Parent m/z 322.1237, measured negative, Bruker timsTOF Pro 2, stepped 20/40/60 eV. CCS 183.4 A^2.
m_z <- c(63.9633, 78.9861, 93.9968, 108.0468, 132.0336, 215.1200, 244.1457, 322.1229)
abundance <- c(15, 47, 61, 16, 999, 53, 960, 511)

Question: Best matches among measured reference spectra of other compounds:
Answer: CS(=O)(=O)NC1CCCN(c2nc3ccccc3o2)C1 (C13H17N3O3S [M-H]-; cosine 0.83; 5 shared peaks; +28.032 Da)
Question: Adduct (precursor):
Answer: [M-H]-
Question: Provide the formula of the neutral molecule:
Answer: C15H21N3O3S
Question: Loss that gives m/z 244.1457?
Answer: CH2O2S
Question: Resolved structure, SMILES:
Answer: CS(=O)(=O)NCCC1CCCCN1c1nc2ccccc2o1
